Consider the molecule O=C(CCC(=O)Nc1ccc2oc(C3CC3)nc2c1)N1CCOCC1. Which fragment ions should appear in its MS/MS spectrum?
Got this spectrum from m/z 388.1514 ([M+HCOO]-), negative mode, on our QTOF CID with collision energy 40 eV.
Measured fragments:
m/e	Relative intensity
146.060	2
173.072	10
227.082	57
229.096	3
255.077	100
342.145	14
CCS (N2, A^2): 200.8
